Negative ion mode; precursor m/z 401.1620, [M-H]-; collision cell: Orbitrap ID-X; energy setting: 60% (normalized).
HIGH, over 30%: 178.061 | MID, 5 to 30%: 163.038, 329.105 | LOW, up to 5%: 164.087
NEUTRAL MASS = 402.1703
FORMULA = C20H23FN4O4
PRECURSOR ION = C20H22FN4O4-
FRAGMENTS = 178.061 C8H8N3O2-
SMILES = COCCCn1c(C(=O)Nc2ccc(C)c(F)c2)cc2c(=O)n(C)c(=O)n(C)c21
